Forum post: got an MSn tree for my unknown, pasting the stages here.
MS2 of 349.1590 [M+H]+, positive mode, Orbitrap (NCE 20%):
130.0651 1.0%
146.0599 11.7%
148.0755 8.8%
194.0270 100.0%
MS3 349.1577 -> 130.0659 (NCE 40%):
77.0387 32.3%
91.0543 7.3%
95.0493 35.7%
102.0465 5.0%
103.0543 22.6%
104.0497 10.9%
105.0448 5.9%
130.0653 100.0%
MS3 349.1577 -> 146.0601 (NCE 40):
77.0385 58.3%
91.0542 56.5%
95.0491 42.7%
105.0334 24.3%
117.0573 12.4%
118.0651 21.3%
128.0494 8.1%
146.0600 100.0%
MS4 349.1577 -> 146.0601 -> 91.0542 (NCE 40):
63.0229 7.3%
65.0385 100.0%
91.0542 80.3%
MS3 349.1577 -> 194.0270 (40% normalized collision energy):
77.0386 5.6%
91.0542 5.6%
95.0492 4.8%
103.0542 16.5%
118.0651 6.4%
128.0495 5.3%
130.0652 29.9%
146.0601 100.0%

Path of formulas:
C18H25N2O3S+ -(C9H17NO3S)-> C9H8N+
C18H25N2O3S+ -(C9H17NO)-> C9H8NO2S+
FORMULA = C18H24N2O3S
SMILES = S(=O)(=O)(NC(=O)CCCC1CCCC1)c1cn(C)c2ccccc12
